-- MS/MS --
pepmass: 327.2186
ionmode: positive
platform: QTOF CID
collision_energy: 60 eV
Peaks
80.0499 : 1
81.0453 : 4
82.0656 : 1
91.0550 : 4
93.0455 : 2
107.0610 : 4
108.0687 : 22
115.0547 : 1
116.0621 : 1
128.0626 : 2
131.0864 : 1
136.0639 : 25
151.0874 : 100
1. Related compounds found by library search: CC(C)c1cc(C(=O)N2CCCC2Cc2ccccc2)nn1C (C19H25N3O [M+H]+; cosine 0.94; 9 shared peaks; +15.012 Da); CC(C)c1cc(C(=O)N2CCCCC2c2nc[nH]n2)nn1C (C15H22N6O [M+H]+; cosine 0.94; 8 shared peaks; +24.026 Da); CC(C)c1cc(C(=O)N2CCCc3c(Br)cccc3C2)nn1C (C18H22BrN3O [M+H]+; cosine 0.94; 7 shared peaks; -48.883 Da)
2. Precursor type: [M+H]+
3. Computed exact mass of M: 326.2107
4. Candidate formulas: C19H26N4O (+2.0 ppm), C9H24F2N10O (+3.3 ppm), C9H27FN10S (-3.6 ppm), C18H31ClN2O (-3.6 ppm), C15H32ClFN2O2 (-7.1 ppm); 20 CHNOPSFCl formulas within 10 ppm
5. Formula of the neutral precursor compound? C19H26N4O
6. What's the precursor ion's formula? C19H27N4O+
7. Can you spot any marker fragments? 91.0550 = benzyl/tropylium
8. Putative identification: 1-[(3R,4R)-1-[1-methyl-5-(propan-2-yl)-1H-pyrazole-3-carbonyl]-4-phenylpyrrolidin-3-yl]methanamine
9. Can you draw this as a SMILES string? c1ccc(C2CN(C(=O)c3cc(C(C)C)n(C)n3)CC2CN)cc1
